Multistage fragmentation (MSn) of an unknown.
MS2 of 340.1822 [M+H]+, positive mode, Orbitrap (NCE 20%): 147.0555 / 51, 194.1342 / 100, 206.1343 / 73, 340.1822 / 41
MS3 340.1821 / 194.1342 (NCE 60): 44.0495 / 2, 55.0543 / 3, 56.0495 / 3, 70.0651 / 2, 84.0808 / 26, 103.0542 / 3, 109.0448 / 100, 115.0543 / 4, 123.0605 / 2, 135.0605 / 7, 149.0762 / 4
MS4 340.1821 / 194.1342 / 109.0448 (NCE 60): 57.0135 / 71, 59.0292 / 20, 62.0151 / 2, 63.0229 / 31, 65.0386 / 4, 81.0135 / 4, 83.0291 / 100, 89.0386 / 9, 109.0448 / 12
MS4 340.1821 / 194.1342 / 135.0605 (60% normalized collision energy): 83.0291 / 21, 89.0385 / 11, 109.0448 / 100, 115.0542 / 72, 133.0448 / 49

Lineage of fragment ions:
C20H23FN3O+, minus C8H6N2O gives C12H17FN+, minus C5H11N gives C7H6F+
C20H23FN3O+, minus C8H6N2O gives C12H17FN+, minus C3H9N gives C9H8F+
1. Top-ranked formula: C20H22FN3O
2. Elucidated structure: Oc1ccc2nc(CN3CCC(Cc4ccccc4F)CC3)[nH]c2c1
